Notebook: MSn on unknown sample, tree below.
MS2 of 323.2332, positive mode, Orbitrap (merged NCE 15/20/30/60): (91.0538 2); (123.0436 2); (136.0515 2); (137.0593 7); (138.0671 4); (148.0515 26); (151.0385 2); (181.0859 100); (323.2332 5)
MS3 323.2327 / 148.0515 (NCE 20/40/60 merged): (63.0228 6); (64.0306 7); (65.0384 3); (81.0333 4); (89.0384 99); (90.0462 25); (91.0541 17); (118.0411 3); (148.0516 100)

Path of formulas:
C18H31N2O3+, minus C9H23N2O gives C9H8O2+
{"adduct": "[M+H]+", "formula": "C18H30N2O3", "smiles": "CCC(C)N1CCN(Cc2cc(OC)c(OC)c(OC)c2)CC1", "name": "1-(butan-2-yl)-4-(3,4,5-trimethoxybenzyl)piperazine"}
